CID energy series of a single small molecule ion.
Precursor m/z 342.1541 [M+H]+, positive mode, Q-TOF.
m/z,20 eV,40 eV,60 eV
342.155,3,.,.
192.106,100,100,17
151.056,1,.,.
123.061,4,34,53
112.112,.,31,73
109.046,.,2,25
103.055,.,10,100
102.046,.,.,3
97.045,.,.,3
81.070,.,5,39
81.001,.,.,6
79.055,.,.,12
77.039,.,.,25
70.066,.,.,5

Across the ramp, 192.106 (C8H18NO2S+) is the base peak at the low end and 103.055 (C8H7+) at the high end.
Q: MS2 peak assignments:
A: 192.106 C8H18NO2S+, 123.061 C8H8F+, 112.112 C7H14N+, 109.046 C7H6F+, 103.055 C8H7+, 81.070 C6H9+, 79.055 C6H7+, 77.039 C6H5+
Q: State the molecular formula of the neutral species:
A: C17H24FNO3S
Q: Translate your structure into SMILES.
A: CN(C(=O)CCc1cccc(F)c1)C1CCCCC1S(C)(=O)=O
